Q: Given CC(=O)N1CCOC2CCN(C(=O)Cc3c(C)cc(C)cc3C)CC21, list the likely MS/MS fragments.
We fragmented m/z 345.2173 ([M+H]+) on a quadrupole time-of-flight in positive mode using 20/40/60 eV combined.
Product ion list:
>30%: 133.102, 185.129, 345.218
5-30%: 105.071, 143.119
